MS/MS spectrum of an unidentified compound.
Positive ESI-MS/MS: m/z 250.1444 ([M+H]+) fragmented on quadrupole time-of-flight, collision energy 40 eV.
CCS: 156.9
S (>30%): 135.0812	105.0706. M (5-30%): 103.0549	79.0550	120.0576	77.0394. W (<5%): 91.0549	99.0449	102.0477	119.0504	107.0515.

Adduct [M+H]+ -> M = 250.1444 - 1.0073 = 249.1371 Da
For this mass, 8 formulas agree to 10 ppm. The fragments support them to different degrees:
C14H19NO3 +2.5 ppm, 100%
C8H20N5O2P +6.7 ppm, 56%
C7H16FN7O2 +8.7 ppm, 94%
Fragment-based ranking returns C14H19NO3; error = +2.5 ppm, RDBE = 6.
Observed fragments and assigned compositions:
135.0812 C9H11O+, loss of C5H9NO2
120.0576 C8H8O+, loss of C6H12NO2
105.0706 C8H9+, loss of C6H11NO3
103.0549 C8H7+, loss of C6H13NO3
79.0550 C6H7+, loss of C8H13NO3
Compound: COc1cccc(CCNC(=O)C2CCOC2)c1; Formula: C14H19NO3
